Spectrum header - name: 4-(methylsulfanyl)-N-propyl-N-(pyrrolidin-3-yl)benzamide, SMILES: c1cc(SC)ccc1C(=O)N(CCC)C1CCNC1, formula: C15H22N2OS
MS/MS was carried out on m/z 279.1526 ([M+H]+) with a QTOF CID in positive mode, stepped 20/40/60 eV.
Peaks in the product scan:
mz,intensity,formula
77.039,5,C6H5+
79.055,6,C6H7+
123.027,10,C7H7S+
151.022,100,C8H7OS+
279.153,22,C15H23N2OS+
